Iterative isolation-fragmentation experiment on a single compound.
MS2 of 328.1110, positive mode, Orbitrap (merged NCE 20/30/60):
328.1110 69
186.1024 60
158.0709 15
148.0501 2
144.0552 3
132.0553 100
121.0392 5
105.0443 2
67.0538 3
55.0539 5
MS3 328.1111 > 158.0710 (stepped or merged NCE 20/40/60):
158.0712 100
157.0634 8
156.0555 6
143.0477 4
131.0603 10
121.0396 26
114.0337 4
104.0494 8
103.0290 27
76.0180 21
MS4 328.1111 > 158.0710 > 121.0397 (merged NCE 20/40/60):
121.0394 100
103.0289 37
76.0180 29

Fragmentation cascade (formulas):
C17H18N3O2S+ -(C8H10O2S)-> C9H8N3+
Question: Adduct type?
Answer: [M+H]+
Question: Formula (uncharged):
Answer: C17H17N3O2S
Question: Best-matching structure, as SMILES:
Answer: N#Cc1cccc(N2CCC(S(=O)(=O)c3ccccc3)CC2)n1
